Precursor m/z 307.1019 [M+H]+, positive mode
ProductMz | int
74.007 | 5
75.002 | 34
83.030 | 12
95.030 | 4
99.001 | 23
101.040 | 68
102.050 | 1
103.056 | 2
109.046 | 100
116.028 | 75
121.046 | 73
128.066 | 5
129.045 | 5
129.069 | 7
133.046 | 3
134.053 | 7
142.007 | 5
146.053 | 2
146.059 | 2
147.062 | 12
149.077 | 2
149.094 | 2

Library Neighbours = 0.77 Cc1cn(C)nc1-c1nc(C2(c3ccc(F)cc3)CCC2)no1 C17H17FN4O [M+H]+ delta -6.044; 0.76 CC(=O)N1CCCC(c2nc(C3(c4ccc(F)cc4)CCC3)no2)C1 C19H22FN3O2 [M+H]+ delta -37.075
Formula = C14H15FN4OS
Fragments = 142.007 C4H4N3OS+, 134.053 C9H7F+, 129.069 C10H9+, 121.046 C8H6F+, 116.028 C3H6N3S+, 109.046 C7H6F+, 99.001 C3H3N2S+, 95.030 C6H4F+
Groups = urea; benzene ring; aryl fluoride
Smiles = Cc1nnc(NC(=O)NC2(c3ccc(F)cc3)CCC2)s1
Instrument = Bruker timsTOF Pro 2
Collision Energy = 60 eV
Ccs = 170.8
